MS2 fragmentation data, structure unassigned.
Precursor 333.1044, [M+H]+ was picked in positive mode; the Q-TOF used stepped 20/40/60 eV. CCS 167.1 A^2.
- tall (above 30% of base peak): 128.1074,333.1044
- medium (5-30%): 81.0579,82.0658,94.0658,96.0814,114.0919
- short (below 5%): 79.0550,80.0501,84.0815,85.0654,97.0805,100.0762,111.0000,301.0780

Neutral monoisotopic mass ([M+H]+): 333.1044 - 1.0073 = 332.0971 Da
Accurate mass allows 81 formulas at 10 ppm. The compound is C14H21ClN2O3S (+3.0 ppm, 5 rings plus double bonds).
The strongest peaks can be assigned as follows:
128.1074 C7H14NO+, loss of C7H8ClNO2S
114.0919 C6H12NO+, loss of C8H10ClNO2S
111.0000 C6H4Cl+, loss of C8H18N2O3S
96.0814 C6H10N+, loss of C8H12ClNO3S
94.0658 C6H8N+, loss of C8H14ClNO3S
82.0658 C5H8N+, loss of C9H14ClNO3S
81.0579 C5H7N+, loss of C9H15ClNO3S
80.0501 C5H6N+, loss of C9H16ClNO3S
Substructure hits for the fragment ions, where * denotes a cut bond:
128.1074 *CC1CC(OC)CN1C
114.0919 *C1CC(OC)CN1C
111.0000 *c1ccccc1Cl
96.0814 *CC1CC(*)CN1C
Solution: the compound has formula C14H21ClN2O3S and SMILES COC1CC(CN(C)S(=O)(=O)c2ccccc2Cl)N(C)C1.
